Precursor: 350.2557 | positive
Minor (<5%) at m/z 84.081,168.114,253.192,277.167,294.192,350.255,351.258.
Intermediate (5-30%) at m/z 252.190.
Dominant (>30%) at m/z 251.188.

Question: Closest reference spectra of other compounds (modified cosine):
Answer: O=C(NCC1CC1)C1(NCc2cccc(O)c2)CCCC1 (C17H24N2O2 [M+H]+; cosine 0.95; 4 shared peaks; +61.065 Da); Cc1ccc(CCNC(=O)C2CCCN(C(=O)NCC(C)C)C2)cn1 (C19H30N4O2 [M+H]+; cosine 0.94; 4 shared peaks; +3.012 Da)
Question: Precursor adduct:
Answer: [M+H]+
Question: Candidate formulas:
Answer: C18H31N5O2 (+1.9 ppm), C13H32ClN9 (+4.3 ppm), C16H30F3N5 (+8.9 ppm); 12 CHNOPSFCl formulas within 10 ppm
Question: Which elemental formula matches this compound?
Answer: C18H31N5O2
Question: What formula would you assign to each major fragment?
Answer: 277.167 C14H21N4O2+; 251.188 C13H23N4O+; 168.114 C8H14N3O+
Question: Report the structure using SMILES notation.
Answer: CC(C)N(C)c1cnn(C2CCCN(C(=O)NC(C)(C)C)C2)c(=O)c1
Question: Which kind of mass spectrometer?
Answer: Bruker timsTOF Pro 2
Question: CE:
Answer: 20 eV
Question: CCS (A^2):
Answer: 192.2
